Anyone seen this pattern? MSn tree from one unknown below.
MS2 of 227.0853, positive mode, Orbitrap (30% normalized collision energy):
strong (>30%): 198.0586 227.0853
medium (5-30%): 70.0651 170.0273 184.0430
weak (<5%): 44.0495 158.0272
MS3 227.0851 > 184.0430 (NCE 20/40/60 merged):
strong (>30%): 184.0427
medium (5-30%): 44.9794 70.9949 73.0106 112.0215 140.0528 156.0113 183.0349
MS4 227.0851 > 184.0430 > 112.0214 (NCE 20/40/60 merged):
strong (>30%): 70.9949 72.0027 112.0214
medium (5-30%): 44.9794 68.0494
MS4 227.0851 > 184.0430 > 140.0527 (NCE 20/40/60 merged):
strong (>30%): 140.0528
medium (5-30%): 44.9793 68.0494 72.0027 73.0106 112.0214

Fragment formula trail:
C10H15N2O2S+ -(C2H5N)-> C8H10NO2S+ -(C3H4O2)-> C5H6NS+
C10H15N2O2S+ -(C2H5N)-> C8H10NO2S+ -(CO2)-> C7H10NS+
Question: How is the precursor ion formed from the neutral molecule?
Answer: [M+H]+
Question: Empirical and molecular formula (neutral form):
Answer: C10H14N2O2S
Question: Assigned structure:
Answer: Cc1nc(C2CCCNC2)sc1C(=O)O
